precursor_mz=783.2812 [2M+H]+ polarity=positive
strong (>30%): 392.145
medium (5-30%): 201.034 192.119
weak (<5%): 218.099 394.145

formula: C19H22FN3O3S
instrument: Bruker timsTOF Pro 2
collision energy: 20/40/60 eV combined
ccs: 261.6
